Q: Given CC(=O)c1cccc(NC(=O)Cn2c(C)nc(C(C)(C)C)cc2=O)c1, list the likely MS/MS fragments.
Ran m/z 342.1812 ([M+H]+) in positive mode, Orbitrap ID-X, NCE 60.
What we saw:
Major: 167.118 179.118
Moderate: 55.018 109.064 126.091 134.060 148.075 164.094 207.113
Minor: 43.018 81.069 96.044
